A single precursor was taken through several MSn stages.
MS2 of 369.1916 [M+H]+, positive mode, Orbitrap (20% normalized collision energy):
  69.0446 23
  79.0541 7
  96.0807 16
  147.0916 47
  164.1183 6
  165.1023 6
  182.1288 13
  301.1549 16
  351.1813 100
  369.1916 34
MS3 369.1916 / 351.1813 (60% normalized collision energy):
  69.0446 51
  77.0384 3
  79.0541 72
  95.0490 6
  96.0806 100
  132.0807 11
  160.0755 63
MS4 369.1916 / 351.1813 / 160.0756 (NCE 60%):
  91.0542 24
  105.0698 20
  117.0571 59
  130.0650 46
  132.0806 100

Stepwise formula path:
C20H25N4O3+, minus H2O gives C20H23N4O2+, minus C10H13N3O gives C10H10NO+
- What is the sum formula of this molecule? C20H24N4O3
- Please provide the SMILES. O=C1CCc2cc(CC(=O)NC3CC(Cn4cccn4)CC3O)ccc2N1
